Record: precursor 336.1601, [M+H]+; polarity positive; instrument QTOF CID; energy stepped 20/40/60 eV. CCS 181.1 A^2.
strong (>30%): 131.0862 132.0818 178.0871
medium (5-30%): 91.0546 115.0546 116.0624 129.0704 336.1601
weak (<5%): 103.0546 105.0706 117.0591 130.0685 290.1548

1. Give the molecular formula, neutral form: C21H21NO3
2. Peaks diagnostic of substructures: 91.0546 = benzyl/tropylium
3. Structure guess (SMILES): O=C(O)C1CCN(C(=O)Cc2ccc3c(c2)CCC3)c2ccccc21
4. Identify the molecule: 1-[2-(2,3-dihydro-1H-inden-5-yl)acetyl]-1,2,3,4-tetrahydroquinoline-4-carboxylic acid
